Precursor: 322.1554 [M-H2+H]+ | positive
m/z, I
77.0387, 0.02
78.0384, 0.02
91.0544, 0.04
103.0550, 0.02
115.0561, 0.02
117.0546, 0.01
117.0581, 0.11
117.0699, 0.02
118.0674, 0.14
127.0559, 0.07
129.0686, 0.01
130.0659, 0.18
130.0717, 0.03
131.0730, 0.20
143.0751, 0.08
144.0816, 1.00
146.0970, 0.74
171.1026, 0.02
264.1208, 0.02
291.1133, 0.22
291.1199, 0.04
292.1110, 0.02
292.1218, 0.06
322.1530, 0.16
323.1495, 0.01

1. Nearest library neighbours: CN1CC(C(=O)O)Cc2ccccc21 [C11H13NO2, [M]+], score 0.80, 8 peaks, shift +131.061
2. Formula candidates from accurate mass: C10H23FN7O2P (+0.9 ppm), C19H21N3O2 (+1.2 ppm), C14H27FNO4P (-7.4 ppm); 28 CHNOPSFCl formulas within 10 ppm
3. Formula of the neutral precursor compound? C19H21N3O2
4. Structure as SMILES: CNC(=O)c1cccc(NC(=O)CN2c3ccccc3CC2C)c1
5. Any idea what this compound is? N-methyl-3-[2-(2-methyl-2,3-dihydro-1H-indol-1-yl)acetamido]benzamide
6. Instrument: Bruker timsTOF Pro 2
7. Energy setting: 20/40/60 eV combined
8. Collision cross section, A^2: 176.4
